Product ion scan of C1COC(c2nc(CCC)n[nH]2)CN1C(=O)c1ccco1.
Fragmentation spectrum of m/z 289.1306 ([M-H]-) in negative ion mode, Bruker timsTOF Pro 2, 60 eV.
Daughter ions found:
over 30% at m/z 95.050, 149.083, 124.088.
5 to 30% at m/z 123.080, 136.089, 107.049, 67.019, 150.067, 148.076, 161.035, 105.034, 134.071, 177.078, 150.091, 109.029, 138.067.
